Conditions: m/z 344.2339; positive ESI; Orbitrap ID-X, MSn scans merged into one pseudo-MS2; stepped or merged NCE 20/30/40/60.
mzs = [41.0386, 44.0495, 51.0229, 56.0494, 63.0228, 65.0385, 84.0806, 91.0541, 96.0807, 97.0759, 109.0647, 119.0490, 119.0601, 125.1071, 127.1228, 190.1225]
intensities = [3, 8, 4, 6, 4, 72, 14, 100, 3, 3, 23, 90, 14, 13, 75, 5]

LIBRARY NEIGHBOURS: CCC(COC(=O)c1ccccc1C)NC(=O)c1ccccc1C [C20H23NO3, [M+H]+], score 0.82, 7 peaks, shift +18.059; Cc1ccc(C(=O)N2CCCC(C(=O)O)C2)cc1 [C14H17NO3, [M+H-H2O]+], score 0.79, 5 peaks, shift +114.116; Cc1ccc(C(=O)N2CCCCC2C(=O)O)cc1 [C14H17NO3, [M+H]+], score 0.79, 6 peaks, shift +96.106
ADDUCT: [M+H]+
NEUTRAL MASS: 343.2260
CANDIDATE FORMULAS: C15H32F3N3S (-0.8 ppm), C17H30FN3O3 (-1.4 ppm), C20H29N3O2 (+1.9 ppm), C15H30ClN7 (+4.4 ppm), C14H31F2N3O4 (-4.8 ppm); 13 CHNOPSFCl formulas within 5 ppm
FORMULA: C20H29N3O2
FRAGMENTS: 127.1228 C7H15N2+, 119.0490 C8H7O+, 109.0647 C7H9O+, 91.0541 C7H7+, 65.0385 C5H5+
RDBE: 8
SMILES: Cc1ccc(C(=O)NC(C(=O)N2CCN3CCCC3C2)C(C)C)cc1
